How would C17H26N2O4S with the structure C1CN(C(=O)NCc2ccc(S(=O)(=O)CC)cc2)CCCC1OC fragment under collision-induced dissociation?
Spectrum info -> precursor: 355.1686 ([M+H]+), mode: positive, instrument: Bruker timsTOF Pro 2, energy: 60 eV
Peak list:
m/z: 107.0496 | i: 1000 | label: C7H7O+; m/z: 102.0551 | i: 702; m/z: 98.0965 | i: 493 | label: C6H12N+; m/z: 79.0542 | i: 365 | label: C6H7+; m/z: 77.0385 | i: 215 | label: C6H5+; m/z: 81.0693 | i: 179 | label: C6H9+; m/z: 96.0814 | i: 160 | label: C6H10N+; m/z: 70.0658 | i: 111 | label: C4H8N+.
Collision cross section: 180.2
